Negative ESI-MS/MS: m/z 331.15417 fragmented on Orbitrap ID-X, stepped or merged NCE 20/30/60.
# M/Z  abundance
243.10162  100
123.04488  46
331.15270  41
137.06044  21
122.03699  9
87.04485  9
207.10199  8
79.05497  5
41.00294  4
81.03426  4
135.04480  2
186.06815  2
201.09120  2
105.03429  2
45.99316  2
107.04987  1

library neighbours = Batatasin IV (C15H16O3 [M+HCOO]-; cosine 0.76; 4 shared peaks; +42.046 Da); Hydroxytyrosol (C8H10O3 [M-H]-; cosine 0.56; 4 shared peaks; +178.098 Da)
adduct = [M-H]-
formula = C19H24O5
class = Diphenylethers
smiles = Cc1cc(O)cc(Oc2cc(C)c(CC(O)C(C)(C)O)c(O)c2)c1
name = 1-[2-hydroxy-4-(3-hydroxy-5-methylphenoxy)-6-methylphenyl]-3-methylbutane-2,3-diol
